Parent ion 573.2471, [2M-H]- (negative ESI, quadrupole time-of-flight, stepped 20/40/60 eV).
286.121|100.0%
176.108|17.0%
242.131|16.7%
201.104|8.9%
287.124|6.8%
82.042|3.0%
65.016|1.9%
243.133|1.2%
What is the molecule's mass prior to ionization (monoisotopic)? 287.1270. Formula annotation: C15H17N3O3. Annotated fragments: 286.121 C15H16N3O3-, 242.131 C14H16N3O-, 176.108 C11H14NO-, 82.042 C3H4N3-. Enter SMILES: Cc1ccccc1C(C)CC(=O)Nc1cc(C(=O)O)n[nH]1. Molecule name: 5-[3-(2-methylphenyl)butanamido]-1H-pyrazole-3-carboxylic acid.
